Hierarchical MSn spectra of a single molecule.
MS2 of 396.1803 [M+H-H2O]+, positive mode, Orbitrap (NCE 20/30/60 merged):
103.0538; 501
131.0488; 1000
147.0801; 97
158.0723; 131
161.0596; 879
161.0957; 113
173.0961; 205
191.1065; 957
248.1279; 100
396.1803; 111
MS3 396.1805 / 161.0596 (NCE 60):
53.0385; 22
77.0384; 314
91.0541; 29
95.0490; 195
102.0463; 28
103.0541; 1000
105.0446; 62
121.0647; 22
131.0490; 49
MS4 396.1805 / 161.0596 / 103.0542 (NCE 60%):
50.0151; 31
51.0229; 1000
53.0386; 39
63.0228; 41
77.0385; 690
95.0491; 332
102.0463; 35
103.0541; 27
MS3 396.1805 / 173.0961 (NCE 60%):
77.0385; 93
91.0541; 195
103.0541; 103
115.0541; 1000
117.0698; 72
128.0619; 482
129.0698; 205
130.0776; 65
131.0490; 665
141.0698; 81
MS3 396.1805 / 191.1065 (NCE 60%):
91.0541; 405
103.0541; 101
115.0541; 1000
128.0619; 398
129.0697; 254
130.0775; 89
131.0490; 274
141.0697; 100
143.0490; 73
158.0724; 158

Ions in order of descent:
C23H26NO5+, minus C13H17NO3 gives C10H9O2+, minus C2H2O2 gives C8H7+
C23H26NO5+, minus C11H13NO4 gives C12H13O+
C23H26NO5+, minus C11H11NO3 gives C12H15O2+
{"formula": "C23H27NO6", "smiles": "COc1ccccc1C1(C(=O)NCCC(O)c2ccc3c(c2)OCO3)CCOCC1"}
